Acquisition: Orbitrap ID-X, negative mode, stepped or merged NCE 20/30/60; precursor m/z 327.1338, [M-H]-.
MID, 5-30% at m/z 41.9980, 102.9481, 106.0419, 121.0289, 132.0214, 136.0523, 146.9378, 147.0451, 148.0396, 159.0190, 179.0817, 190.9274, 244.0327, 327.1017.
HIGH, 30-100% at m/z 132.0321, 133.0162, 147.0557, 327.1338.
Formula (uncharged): C18H20N2O4
Suggested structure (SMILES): COc1ccc(CC(=O)NN=Cc2cccc(OC)c2OC)cc1
